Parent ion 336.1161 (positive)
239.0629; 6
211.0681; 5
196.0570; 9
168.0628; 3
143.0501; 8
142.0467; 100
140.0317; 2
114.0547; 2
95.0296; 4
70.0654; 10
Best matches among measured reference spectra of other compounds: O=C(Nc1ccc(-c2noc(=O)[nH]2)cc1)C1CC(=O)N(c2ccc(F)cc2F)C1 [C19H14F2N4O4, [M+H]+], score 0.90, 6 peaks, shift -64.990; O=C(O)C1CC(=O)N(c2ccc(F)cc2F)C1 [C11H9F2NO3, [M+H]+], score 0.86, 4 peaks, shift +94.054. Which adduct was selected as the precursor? [M+H]+. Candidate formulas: C16H15F2N3O3 (+2.0 ppm), C10H17N5O8 (+3.3 ppm), C8H19F2N5O5S (+4.0 ppm); 68 CHNOPSFCl formulas within 10 ppm. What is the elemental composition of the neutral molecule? C16H15F2N3O3. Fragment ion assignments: 239.0629 C11H9F2N2O2+, 211.0681 C10H9F2N2O+, 196.0570 C10H8F2NO+, 142.0467 C7H6F2N+, 95.0296 C6H4F+, 70.0654 C4H8N+. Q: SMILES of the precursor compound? C1(N2C(=O)C3CCCN3C2=O)CCN(c2c(F)cccc2F)C1=O. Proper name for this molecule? (7aS)-2-[1-(2,6-difluorophenyl)-2-oxopyrrolidin-3-yl]-hexahydro-1H-pyrrolo[1,2-c]imidazole-1,3-dione. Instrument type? Bruker timsTOF Pro 2. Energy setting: 40 eV. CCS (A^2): 169.1.
